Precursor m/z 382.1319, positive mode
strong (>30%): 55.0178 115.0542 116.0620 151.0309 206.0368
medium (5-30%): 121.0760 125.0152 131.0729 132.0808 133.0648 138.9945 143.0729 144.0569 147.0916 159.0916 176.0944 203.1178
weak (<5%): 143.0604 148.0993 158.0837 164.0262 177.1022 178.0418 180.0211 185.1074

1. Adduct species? [M+H]+
2. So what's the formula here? C21H20ClN3O2
3. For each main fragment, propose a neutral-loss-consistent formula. 206.0368 C11H9ClNO+, 159.0916 C10H11N2+, 143.0729 C10H9N+, 131.0729 C9H9N+, 125.0152 C7H6Cl+, 116.0620 C9H8+, 115.0542 C9H7+, 55.0178 C3H3O+
4. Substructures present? lactam; aniline nitrogen; benzene ring; aryl chloride
5. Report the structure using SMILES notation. CC(Nc1ccc2c(c1)CCCC(=O)N2)c1ncc(-c2ccc(Cl)cc2)o1
6. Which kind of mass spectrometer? Orbitrap ID-X
7. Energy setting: NCE 60%
